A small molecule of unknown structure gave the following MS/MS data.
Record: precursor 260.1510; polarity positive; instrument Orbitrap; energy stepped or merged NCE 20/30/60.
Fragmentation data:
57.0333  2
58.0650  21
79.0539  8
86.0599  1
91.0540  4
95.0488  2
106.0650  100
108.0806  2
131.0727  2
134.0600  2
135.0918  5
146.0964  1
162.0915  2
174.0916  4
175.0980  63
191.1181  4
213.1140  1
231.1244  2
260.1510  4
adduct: [M+H]+
fragments: 175.0980 C9H11N4+; 106.0650 C7H8N+; 58.0650 C3H8N+
diagnostic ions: 91.0540 = benzyl/tropylium
formula: C13H17N5O
groups: amide; primary amine; benzene ring
smiles: CC(CN)C(=O)Nc1cccc(Cn2cncn2)c1
